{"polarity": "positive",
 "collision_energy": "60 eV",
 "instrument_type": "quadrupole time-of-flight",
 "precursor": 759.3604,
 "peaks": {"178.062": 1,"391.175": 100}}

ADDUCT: [2M+Na]+
FORMULA: C20H24N4O3
PRECURSOR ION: C40H48N8NaO6+
FRAGMENTS: 391.175 C20H24N4NaO3+
GROUPS: amide, nitrile, benzene ring, pyrimidine
SMILES: CCn1cc(C#N)c(=O)n(CC(=O)NCCc2ccc(C(C)C)cc2)c1=O
